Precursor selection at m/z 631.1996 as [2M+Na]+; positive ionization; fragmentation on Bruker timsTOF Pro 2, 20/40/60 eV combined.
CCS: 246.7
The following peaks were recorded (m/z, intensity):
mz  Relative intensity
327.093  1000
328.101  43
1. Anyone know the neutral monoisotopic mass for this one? 304.1046
2. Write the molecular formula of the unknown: C16H17FN2OS
